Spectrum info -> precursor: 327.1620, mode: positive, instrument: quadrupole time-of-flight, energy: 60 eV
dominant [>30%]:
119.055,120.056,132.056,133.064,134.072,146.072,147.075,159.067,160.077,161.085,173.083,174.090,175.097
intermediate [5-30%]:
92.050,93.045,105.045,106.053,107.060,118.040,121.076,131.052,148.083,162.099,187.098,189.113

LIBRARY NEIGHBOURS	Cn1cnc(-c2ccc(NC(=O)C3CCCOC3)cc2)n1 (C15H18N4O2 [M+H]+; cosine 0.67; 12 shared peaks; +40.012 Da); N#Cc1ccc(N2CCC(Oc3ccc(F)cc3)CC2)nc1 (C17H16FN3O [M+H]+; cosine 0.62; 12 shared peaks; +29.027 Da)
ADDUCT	[M+H]+
NEUTRAL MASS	326.1543
FORMULA	C18H19FN4O
RDBE	11
SMILES	CCc1c[nH]c2ncnc(N3CCOC(c4ccccc4F)C3)c12
